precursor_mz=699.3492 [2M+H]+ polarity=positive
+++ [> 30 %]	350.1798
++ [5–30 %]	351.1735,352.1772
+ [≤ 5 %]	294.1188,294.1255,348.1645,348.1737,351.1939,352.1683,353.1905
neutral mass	349.1712
formula	C19H27NO3S
fragments	350.1798 C19H28NO3S+
rdbe	7
instrument	Bruker timsTOF Pro 2
collision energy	20 eV
ccs	261.5
